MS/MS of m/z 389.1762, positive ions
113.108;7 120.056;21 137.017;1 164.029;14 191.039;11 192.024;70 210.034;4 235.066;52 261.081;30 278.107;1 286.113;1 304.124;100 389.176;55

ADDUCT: [M+H]+
FORMULA: C18H24N6O2S
FRAGMENTS: 304.124 C14H18N5OS+, 261.081 C12H13N4OS+, 235.066 C10H11N4OS+, 192.024 C8H6N3OS+, 191.039 C8H7N4S+, 164.029 C7H6N3S+, 113.108 C6H13N2+
GROUPS: amide; tertiary amine; piperazine; pyrazole; thiazole
SMILES: CC(C(=O)NC1CC1)N1CCN(C(=O)c2csc(-c3cnn(C)c3)n2)CC1
INSTRUMENT: Bruker timsTOF Pro 2
COLLISION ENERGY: stepped 20/40/60 eV
CCS: 202.5
